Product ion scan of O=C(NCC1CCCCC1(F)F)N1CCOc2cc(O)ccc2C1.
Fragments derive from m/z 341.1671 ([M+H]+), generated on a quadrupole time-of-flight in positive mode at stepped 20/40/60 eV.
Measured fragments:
**LARGE [over 30%]** 166.087 / 341.168
**MEDIUM [5 to 30%]** 123.045 / 321.161 / 219.131 / 149.061 / 192.066 / 137.060 / 121.065 / 99.056
**SMALL [up to 5%]** 178.087 / 199.125
Ion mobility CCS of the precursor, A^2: 173.2
